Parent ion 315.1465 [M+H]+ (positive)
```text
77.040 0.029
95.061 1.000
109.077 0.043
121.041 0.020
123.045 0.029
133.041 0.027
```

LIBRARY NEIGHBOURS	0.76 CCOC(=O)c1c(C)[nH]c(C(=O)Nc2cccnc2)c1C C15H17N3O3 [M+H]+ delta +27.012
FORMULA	C16H18N4O3
SMILES	COc1ccc(-c2noc(CCc3cnn(C)c3)n2)c(OC)c1
INSTRUMENT	Bruker timsTOF Pro 2
COLLISION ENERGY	60 eV
